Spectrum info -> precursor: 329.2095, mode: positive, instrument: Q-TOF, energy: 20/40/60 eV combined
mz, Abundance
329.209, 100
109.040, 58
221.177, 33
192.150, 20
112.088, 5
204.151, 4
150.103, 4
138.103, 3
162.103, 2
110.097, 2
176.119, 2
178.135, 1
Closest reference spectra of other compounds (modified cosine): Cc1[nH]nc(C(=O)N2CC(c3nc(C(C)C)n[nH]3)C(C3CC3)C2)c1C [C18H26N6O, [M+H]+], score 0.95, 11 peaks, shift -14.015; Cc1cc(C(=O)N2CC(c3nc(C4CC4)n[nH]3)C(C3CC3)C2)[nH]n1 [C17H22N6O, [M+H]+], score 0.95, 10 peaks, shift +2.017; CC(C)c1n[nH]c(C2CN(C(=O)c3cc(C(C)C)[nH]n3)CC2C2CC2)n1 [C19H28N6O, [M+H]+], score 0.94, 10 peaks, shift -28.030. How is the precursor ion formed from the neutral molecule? [M+H]+. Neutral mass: 328.2012. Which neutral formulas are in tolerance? C17H24N6O (+3.2 ppm), C21H28O3 (-4.9 ppm), C13H30ClFN4O2 (-5.8 ppm), C12H24F4N6 (+7.2 ppm), C18H29FO4 (-8.4 ppm); 24 CHNOPSFCl formulas within 10 ppm. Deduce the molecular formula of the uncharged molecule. C17H24N6O. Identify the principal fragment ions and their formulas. 221.177 C12H21N4+, 204.151 C12H18N3+, 192.150 C11H18N3+, 150.103 C8H12N3+, 112.088 C5H10N3+, 109.040 C5H5N2O+. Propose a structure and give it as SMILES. Cc1cc(C(=O)N2CC(c3nc(C(C)C)n[nH]3)C(C3CC3)C2)[nH]n1.
